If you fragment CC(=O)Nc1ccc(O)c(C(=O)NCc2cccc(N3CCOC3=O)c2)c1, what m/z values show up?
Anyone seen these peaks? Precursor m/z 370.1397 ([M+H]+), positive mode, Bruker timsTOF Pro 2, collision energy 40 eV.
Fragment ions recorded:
strong (>30%): 136.040 [C7H6NO2+] 176.071 [C10H10NO2+] 178.051 [C9H8NO3+]
medium (5-30%): 105.070 108.045 [C6H6NO+] 117.058 [C8H7N+] 150.055 [C8H8NO2+]
weak (<5%): 80.049 [C5H6N+] 132.082 [C9H10N+] 311.105 [C17H15N2O4+]
CCS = 183.6
